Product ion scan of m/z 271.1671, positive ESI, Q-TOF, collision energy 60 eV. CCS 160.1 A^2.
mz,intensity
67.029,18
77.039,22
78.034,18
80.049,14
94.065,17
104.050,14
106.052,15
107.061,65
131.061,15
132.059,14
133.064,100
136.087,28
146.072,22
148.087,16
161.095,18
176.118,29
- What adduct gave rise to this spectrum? [M+H]+
- Which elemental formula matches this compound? C14H18N6
- Which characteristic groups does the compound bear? aniline nitrogen, pyrrolidine, pyrimidine
- What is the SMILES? Cc1cc(C)nc(N2CCCC2c2ccc(N)nn2)n1
